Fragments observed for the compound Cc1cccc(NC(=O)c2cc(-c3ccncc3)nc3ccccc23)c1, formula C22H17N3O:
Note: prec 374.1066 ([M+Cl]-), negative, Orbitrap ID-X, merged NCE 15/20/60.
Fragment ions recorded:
mz,intensity,formula
204.068,9,C14H8N2-
205.076,53,C14H9N2-
223.087,8,
338.130,100,
